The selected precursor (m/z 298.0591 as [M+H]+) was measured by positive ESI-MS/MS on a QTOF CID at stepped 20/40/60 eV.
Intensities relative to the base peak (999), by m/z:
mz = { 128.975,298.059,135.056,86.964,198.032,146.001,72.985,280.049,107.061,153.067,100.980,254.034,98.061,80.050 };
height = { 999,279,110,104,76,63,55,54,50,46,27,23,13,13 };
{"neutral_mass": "297.0516", "precursor_ion": "C12H13ClN3O4+", "fragments": "280.049 C12H11ClN3O3+, 198.032 C9H9ClNO2+, 153.067 C7H9N2O2+, 146.001 C5H5ClNO2+, 128.975 C5H2ClO2+, 72.985 C3H2Cl+", "neutral_losses": "H2O (water) to 280.049", "formula": "C12H12ClN3O4", "rdbe": "8", "groups": "amide; furan; pyrazole; aryl chloride", "smiles": "O=C(NC1COCC1Oc1cn[nH]c1)c1ccoc1Cl"}
